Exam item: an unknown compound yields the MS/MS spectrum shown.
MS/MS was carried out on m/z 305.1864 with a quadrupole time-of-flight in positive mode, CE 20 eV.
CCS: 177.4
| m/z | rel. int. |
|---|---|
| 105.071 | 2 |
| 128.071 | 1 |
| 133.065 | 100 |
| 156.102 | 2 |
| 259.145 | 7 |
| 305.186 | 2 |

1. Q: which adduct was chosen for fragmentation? [M+H]+
2. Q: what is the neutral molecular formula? C17H24N2O3
3. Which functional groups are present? amide, carbamate, benzene ring, piperidine
4. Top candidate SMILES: CCOC(=O)N1CCC(NC(=O)c2ccc(CC)cc2)CC1
5. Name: ethyl 4-(4-ethylbenzamido)piperidine-1-carboxylate
